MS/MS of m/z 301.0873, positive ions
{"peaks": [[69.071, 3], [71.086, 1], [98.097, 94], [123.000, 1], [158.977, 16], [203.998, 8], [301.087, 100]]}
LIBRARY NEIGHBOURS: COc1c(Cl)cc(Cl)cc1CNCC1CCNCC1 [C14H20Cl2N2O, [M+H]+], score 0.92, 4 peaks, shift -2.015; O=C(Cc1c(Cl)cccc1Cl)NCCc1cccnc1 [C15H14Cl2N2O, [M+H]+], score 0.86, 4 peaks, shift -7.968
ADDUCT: [M+H]+
NEUTRAL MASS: 300.0796
CANDIDATE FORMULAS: C10H21O6PS (+1.3 ppm), C14H18Cl2N2O (+1.3 ppm), C13H12N6OS (+2.3 ppm), C10H10F6N4 (-3.1 ppm), C12H22ClFOS2 (+5.2 ppm); 58 CHNOPSFCl formulas within 10 ppm
FORMULA: C14H18Cl2N2O
FRAGMENTS: 203.998 C8H8Cl2NO+; 158.977 C7H5Cl2+; 98.097 C6H12N+
SMILES: CC1(NC(=O)Cc2cc(Cl)cc(Cl)c2)CCNCC1
INSTRUMENT: Bruker timsTOF Pro 2
COLLISION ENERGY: stepped 20/40/60 eV
CCS: 172.4
